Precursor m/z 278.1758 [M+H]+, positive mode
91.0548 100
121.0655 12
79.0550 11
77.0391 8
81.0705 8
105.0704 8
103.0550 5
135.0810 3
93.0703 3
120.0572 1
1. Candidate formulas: C16H23NO3 (+2.6 ppm), C9H20FN7O2 (+8.2 ppm), C13H27NO3S (-9.5 ppm); 9 CHNOPSFCl formulas within 10 ppm
2. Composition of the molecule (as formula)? C16H23NO3
3. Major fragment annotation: 135.0810 C9H11O+; 121.0655 C8H9O+; 105.0704 C8H9+; 103.0550 C8H7+; 91.0548 C7H7+; 81.0705 C6H9+; 79.0550 C6H7+; 77.0391 C6H5+
4. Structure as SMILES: COc1ccccc1CCC(=O)NC1CCC(O)CC1
5. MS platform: Bruker timsTOF Pro 2
6. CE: 60 eV
7. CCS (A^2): 170.0
